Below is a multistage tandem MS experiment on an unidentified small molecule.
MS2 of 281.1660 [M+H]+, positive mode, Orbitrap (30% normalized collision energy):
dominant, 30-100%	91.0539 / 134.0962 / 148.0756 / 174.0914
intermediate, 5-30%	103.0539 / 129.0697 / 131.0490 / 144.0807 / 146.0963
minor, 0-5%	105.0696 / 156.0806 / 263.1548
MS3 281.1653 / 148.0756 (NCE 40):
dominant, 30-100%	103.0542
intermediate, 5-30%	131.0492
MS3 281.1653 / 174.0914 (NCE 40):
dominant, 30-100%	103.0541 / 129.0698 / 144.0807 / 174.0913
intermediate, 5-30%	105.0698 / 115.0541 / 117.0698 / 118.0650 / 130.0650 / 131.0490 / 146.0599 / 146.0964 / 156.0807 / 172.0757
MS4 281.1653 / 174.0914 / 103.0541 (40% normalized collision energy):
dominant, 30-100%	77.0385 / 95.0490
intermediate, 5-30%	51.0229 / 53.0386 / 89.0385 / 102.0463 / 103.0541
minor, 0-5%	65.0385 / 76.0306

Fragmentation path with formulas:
C18H21N2O+, minus C9H11N gives C9H10NO+
C18H21N2O+, minus C7H9N gives C11H12NO+, minus C3H5NO gives C8H7+
Molecular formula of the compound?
C18H20N2O
Tentative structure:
c1cccc(CN(CCN)C(=O)C2Cc3ccccc32)c1
